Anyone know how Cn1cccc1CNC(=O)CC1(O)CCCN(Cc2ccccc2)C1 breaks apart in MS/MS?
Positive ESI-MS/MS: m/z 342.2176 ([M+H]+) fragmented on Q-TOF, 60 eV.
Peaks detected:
77.0389 2
91.0541 9
93.0573 8
94.0652 100
CCS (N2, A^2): 183.0
